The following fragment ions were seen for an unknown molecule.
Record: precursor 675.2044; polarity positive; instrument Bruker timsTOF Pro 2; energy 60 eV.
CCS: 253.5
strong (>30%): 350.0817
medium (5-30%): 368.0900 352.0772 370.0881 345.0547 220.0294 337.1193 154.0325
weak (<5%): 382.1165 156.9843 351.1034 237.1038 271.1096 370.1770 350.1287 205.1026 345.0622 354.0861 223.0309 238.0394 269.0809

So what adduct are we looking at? [2M+H]+
Formula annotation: C16H19NO5S
What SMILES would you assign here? COc1ccc(C(=O)O)cc1S(=O)(=O)N1CC2CC=CCC2C1
